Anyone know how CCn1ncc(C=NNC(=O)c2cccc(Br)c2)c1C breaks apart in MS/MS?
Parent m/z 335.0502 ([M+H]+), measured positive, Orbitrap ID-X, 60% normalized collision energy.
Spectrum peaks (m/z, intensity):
mass:81.044, h:22; mass:83.060, h:20; mass:108.055, h:100; mass:111.091, h:29; mass:119.060, h:17; mass:136.087, h:27; mass:172.959, h:20; mass:182.944, h:53
